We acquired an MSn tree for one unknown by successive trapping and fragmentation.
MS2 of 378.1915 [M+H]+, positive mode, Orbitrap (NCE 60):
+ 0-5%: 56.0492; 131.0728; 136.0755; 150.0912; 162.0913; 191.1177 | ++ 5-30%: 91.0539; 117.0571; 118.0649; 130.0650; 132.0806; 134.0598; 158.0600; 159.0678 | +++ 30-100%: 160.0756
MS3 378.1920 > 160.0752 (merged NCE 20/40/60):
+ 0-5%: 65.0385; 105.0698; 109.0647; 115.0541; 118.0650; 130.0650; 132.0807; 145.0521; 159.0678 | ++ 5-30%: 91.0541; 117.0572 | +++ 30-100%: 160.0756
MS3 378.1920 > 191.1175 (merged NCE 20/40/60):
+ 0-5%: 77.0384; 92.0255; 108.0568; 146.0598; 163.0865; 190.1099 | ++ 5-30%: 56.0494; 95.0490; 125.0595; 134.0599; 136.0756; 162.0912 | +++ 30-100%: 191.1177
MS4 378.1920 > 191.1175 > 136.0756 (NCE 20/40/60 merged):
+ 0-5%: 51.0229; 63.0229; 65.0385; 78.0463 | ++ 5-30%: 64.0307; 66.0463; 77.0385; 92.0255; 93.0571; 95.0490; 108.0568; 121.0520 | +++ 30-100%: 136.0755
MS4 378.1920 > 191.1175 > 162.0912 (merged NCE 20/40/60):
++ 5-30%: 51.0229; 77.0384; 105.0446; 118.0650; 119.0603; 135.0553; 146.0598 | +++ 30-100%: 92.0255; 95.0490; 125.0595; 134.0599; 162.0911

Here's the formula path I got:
C21H24N5O2+ -(C11H14N4O)-> C10H10NO+
C21H24N5O2+ -(C10H9N3O)-> C11H15N2O+ -(C3H5N)-> C8H10NO+
C21H24N5O2+ -(C10H9N3O)-> C11H15N2O+ -(CH3N)-> C10H12NO+
Candidate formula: C21H23N5O2
Q: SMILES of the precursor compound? COc1cccc(N2CCN(C(=O)c3cn(-c4ccc(C)cc4)nn3)CC2)c1
